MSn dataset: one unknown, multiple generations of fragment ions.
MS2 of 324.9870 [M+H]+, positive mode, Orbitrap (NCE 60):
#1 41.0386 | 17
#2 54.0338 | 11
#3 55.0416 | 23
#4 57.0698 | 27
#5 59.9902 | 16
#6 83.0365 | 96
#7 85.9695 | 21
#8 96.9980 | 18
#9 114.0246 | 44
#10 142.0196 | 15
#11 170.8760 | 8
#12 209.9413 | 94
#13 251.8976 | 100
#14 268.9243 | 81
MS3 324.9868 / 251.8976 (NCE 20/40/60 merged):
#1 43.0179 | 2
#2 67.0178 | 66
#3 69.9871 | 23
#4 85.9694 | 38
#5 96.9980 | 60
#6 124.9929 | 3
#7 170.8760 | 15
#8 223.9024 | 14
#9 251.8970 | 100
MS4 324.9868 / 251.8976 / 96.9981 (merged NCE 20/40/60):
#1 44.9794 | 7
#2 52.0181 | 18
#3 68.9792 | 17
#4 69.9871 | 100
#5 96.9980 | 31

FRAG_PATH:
C9H14IN2OS+, minus C4H11N gives C5H3INOS+
Which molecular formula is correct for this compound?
C9H13IN2OS
Identify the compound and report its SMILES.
CCCCSc1nc(=O)c(I)c(C)[nH]1
